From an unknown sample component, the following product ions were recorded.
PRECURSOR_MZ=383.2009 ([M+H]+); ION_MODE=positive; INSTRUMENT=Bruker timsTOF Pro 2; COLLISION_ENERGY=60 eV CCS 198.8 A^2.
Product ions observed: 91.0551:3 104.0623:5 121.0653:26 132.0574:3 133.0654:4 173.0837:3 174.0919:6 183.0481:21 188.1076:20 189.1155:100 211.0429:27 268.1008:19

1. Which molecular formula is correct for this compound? C19H30N2O4S
2. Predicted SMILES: Cc1cc(S(C)(=O)=O)cc(C(=O)N(C)CCN2CC(C)OC(C)C2)c1C
3. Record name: N-{2-[(2R,6S)-2,6-dimethylmorpholin-4-yl]ethyl}-5-methanesulfonyl-N,2,3-trimethylbenzamide
